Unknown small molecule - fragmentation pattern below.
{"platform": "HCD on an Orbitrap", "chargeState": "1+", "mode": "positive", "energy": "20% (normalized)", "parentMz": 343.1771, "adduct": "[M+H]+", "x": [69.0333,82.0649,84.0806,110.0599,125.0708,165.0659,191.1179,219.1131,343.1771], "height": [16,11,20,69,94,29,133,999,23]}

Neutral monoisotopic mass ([M+H]+): 343.1771 - 1.0073 = 342.1698 Da
Exam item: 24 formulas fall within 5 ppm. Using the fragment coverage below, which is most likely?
C11H22N10OS -0.2 ppm, 100%
C15H23FN4O4 -1.5 ppm, 100%
C18H22N4O3 +1.8 ppm, 100%
Equal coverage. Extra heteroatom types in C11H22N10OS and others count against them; C18H22N4O3 stands (+1.8 ppm, RDBE 10).
Key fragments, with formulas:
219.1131 C12H15N2O2+, loss of C6H8N2O
191.1179 C11H15N2O+, loss of C7H8N2O2
125.0708 C6H9N2O+, loss of C12H14N2O2
110.0599 C6H8NO+, loss of C12H15N3O2
Explained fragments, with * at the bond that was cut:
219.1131 *C1CCCN(C(=O)c2cc(C3CC3)on2)C1
191.1179 *CCCC(C*)Oc1nc(C)cc(C)n1
125.0708 *Oc1nc(C)cc(C)n1
110.0599 *c1cc(C2CC2)on1
Result: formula C18H22N4O3, SMILES Cc1cc(C)nc(OC2CCCN(C(=O)c3cc(C4CC4)on3)C2)n1
